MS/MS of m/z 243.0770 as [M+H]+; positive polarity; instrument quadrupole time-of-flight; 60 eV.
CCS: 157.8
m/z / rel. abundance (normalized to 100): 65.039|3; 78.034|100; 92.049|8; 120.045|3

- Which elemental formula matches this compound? C13H10N2O3
- Report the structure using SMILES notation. c1ccc(C(=O)Nc2ccc(C(=O)O)cc2)nc1
- Compound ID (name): 4-(pyridine-2-amido)benzoic acid
